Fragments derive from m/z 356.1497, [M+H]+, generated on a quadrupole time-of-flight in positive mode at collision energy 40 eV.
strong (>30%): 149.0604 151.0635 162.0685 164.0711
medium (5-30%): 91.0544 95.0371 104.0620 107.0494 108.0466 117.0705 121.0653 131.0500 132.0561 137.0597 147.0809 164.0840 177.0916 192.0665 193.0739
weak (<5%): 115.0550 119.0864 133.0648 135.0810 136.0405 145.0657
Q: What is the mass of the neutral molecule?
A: 355.1420
Q: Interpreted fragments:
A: 192.0665 C10H10NO3+, 164.0711 C9H10NO2+, 162.0685 C10H10O2+, 151.0635 C8H9NO2+, 149.0604 C9H9O2+
Q: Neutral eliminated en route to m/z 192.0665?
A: C10H12O2
Q: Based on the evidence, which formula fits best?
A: C20H21NO5
Q: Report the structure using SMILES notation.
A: CC=Cc1ccc(OCC(=O)Nc2ccc3c(c2)OCCO3)c(OC)c1
